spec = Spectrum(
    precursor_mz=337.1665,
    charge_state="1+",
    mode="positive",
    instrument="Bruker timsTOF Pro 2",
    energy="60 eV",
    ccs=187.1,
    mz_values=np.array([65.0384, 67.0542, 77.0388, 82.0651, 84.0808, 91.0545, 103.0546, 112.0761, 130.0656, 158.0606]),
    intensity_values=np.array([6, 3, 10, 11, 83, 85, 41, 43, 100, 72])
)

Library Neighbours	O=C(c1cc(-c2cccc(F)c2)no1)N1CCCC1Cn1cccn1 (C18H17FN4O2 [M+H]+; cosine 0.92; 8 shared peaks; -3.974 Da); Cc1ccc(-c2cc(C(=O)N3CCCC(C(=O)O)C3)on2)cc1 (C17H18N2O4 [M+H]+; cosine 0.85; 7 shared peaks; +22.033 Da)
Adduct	[M+H]+
Neutral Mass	336.1586
Candidate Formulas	C12H25F4N2O2P (+0.7 ppm), C10H22FN8O2P (+1.4 ppm), C19H20N4O2 (+1.8 ppm), C10H23F3N4O5 (-8.4 ppm); 44 CHNOPSFCl formulas within 10 ppm
Formula	C19H20N4O2
Fragments	158.0606 C10H8NO+; 130.0656 C9H8N+; 112.0761 C6H10NO+; 91.0545 C7H7+; 84.0808 C5H10N+; 82.0651 C5H8N+; 77.0388 C6H5+; 65.0384 C5H5+
Smiles	O=C(c1cc(-c2ccc(C)cc2)no1)N1CCCC1Cn1cccn1
